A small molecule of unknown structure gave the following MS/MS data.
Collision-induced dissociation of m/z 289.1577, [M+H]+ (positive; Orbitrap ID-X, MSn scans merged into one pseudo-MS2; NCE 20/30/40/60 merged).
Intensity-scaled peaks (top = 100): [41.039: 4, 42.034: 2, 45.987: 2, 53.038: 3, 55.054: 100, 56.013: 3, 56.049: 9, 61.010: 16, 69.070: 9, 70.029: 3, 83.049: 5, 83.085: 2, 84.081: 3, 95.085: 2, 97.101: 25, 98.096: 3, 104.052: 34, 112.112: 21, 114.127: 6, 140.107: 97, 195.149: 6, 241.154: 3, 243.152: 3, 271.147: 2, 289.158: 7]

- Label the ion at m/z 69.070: C5H9+
- How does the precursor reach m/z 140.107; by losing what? C5H11NO2S
- Anyone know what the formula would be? C13H24N2O3S
- Ontology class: Organic acids and derivatives / Carboxylic acids and derivatives
- Which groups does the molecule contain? carboxylic acid; urea; thioether; piperidine
- 2D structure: C1C(C)CC(C)CN1C(=O)NC(CCSC)C(=O)O
